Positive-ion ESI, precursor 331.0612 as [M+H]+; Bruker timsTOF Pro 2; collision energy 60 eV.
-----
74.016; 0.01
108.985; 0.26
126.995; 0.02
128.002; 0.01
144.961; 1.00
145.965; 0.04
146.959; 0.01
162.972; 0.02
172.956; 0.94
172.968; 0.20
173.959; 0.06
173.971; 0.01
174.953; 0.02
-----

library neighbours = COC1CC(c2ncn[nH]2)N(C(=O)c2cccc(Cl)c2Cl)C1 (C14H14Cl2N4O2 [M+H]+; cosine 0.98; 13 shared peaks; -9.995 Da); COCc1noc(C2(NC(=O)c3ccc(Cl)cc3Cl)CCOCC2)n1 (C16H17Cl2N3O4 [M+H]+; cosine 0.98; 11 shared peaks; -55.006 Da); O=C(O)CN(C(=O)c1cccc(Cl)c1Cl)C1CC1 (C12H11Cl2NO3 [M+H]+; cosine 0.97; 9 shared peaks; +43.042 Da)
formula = C14H16Cl2N2O3
smiles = O=C(O)CCN1CCN(C(=O)c2ccc(Cl)cc2Cl)CC1
